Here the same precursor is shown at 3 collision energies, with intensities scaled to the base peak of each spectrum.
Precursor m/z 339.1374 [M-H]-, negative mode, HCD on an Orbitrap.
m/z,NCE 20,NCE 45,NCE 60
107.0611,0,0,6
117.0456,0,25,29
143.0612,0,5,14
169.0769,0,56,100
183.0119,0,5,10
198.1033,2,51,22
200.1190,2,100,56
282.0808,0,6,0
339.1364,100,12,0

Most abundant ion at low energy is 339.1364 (C19H20ClN4-); at high energy it is 169.0769 (C11H9N2-).
FRAGMENTS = 200.1190 C12H14N3-; 198.1033 C12H12N3-; 169.0769 C11H9N2-; 143.0612 C9H7N2-; 117.0456 C7H5N2-
FORMULA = C19H21ClN4
SMILES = Clc1cccc(CN=C2Nc3ccccc3NC23CCNCC3)c1
NAME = Liproxstatin-1
